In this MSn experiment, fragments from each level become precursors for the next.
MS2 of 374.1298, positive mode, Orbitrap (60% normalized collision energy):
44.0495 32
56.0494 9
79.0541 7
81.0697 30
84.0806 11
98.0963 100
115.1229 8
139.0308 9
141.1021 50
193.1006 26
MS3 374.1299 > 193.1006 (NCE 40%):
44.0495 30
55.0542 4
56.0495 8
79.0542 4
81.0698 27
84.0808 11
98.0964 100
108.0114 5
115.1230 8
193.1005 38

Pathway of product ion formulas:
C16H25ClN3O3S+ -(C9H8ClNO)-> C7H17N2O2S+
adduct	[M+H]+
formula	C16H24ClN3O3S
smiles	CS(=O)(=O)NCC1CCCCN1C(=O)NCCc1ccc(Cl)cc1
